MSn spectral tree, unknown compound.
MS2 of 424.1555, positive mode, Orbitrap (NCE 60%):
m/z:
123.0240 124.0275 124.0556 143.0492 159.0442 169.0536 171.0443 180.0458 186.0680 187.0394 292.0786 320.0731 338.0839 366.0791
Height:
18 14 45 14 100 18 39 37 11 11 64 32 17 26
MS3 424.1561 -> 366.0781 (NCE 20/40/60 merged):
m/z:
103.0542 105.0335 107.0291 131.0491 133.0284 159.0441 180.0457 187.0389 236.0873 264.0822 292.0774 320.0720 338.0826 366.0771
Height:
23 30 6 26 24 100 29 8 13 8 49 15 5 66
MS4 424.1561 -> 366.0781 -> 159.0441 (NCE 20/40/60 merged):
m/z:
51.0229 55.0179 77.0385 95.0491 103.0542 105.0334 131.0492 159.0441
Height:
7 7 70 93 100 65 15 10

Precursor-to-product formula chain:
C24H23FNO5+ -(C4H10)-> C20H13FNO5+
- Which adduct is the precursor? [M+H]+
- Molecular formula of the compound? C24H22FNO5
- Proposed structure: CCOc1c2c(c(OCC)c3ccccc13)C(=O)N(c1ccc(CC(=O)O)c(F)c1)C2
